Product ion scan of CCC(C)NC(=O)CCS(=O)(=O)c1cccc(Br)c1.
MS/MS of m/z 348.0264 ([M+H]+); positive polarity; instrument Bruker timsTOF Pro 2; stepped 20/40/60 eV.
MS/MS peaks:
# major (over 30%)
202.9167 [C6H4BrOS+]
# moderate (5 to 30%)
96.0034 [C5H4S+]; 128.1076 [C7H14NO+]; 154.9498 [C6H4Br+]; 174.9218 [C5H4BrS+]; 274.9376 [C9H8BrO3S+]; 291.9641 [C9H11BrNO3S+]; 348.0268 [C13H19BrNO3S+]
# minor (up to 5%)
158.9445
Ion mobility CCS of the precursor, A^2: 173.2
